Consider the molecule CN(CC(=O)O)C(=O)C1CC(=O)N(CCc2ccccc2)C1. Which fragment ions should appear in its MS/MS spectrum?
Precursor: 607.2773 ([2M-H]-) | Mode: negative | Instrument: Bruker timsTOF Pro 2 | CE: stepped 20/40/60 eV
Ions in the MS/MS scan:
303.1346 100
126.0563 12
214.0871 7
259.1442 5
186.0920 4
88.0402 3
155.0828 2
